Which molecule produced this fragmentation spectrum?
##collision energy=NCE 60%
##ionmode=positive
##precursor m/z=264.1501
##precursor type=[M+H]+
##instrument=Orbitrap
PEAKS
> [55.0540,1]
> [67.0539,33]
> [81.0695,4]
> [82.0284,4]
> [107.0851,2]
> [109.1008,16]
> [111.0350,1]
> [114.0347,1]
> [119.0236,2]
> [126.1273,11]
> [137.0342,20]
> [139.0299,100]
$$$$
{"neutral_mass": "263.1434", "formula": "C14H18FN3O", "rdbe": "7", "smiles": "C12CCCC(C1)CN(C(=O)Nc1ccc(F)nc1)C2"}
